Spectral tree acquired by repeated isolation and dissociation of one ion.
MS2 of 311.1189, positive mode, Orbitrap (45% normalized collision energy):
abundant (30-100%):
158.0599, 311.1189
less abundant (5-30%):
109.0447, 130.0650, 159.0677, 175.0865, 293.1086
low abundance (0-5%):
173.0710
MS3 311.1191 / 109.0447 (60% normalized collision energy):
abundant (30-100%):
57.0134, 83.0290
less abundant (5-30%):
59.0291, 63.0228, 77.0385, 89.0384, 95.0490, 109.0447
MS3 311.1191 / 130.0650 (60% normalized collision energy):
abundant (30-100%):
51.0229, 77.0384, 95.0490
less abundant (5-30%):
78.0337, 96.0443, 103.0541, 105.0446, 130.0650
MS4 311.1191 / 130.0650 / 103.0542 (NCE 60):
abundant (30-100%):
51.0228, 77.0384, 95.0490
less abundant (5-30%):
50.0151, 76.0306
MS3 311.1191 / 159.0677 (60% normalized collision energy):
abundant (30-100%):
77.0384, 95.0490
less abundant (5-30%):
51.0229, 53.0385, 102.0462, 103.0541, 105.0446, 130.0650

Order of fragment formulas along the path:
C18H16FN2O2+, minus C11H10N2O2 gives C7H6F+
C18H16FN2O2+, minus C9H8FNO2 gives C9H8N+, minus CHN gives C8H7+
C18H16FN2O2+, minus C8H7FNO gives C10H9NO+
Q: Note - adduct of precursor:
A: [M+H]+
Q: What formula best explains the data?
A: C18H15FN2O2
Q: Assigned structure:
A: C(NC(=O)Cc1ccc(F)cc1)c1ccc(-c2ccoc2)nc1
